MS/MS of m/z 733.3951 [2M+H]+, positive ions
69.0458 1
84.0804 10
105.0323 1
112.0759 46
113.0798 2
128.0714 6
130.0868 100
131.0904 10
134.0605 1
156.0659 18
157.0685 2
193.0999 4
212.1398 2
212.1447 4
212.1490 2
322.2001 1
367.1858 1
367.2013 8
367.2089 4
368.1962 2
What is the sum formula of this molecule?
C22H26N2O3
What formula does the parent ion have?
C44H53N4O6+
Main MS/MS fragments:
156.0659 C7H10NO3+; 130.0868 C6H12NO2+; 112.0759 C6H10NO+
Which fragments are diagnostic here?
84.0804 = tetrahydropyridinium (piperidine type)
Putative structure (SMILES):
O=C(O)C1CCN(C(=O)NCCC(c2ccccc2)c2ccccc2)CC1
MS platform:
Bruker timsTOF Pro 2
Energy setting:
60 eV
Collision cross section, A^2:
276.3
